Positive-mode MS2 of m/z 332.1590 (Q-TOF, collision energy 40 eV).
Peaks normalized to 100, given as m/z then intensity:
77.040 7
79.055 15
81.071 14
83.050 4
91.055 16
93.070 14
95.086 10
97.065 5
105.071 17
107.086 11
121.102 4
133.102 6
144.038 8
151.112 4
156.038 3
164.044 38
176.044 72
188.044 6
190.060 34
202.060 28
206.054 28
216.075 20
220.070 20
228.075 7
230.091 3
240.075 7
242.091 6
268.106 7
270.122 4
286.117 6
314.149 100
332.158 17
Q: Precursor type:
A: [M+H]+
Q: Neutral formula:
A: C15H20F3N3O2
Q: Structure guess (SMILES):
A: OCC1CCC2(CCOCC2)CN1c1nccc(C(F)(F)F)n1
